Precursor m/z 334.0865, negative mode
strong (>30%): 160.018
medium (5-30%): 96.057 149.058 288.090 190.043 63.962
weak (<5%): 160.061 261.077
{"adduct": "[M-H]-", "neutral_mass": "335.0940", "formula": "C15H17N3O4S", "fragments": "190.043 C9H8N3S-, 160.018 C4H6N3O2S-, 96.057 C4H6N3-, 63.962 O2S-", "smiles": "Cn1cc(NS(=O)(=O)c2cc(C(=O)O)cc3c2CCCC3)cn1", "instrument": "Bruker timsTOF Pro 2", "collision_energy": "40 eV", "ccs": "182.4"}
